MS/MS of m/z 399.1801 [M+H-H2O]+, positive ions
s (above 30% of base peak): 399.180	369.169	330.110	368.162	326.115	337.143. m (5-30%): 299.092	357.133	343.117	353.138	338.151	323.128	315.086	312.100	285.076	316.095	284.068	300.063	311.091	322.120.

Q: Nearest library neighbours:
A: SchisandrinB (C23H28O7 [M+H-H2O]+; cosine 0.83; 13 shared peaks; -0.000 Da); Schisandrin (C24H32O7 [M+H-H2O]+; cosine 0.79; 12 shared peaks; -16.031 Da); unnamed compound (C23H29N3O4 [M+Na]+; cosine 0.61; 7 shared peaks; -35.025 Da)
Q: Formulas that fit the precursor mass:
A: C23H28O7 (-0.3 ppm), C19H25ClN8O (-1.4 ppm), C16H34ClFN4OS2 (-3.1 ppm), C16H33FN2O5S2 (+4.6 ppm), C18H38Cl2N2S2 (-4.7 ppm); 66 CHNOPSFCl formulas within 5 ppm
Q: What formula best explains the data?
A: C23H28O7
Q: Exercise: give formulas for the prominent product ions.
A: 369.169 C22H25O5+; 368.162 C22H24O5+; 330.110 C18H18O6+
Q: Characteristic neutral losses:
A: CH2O (formaldehyde) to 369.169
Q: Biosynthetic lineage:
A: Shikimates and Phenylpropanoids / Lignans
Q: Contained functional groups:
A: alcohol, methoxy, benzene ring
Q: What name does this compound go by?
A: Gomisin O
Q: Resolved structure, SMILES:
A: COc1cc2c(c(OC)c1OC)-c1c(cc3c(c1OC)OCO3)CC(C)C(C)C2O
Q: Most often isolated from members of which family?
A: Schisandraceae
Q: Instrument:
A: Orbitrap ID-X, MSn scans merged into one pseudo-MS2
Q: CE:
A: stepped or merged NCE 20/30/40/60
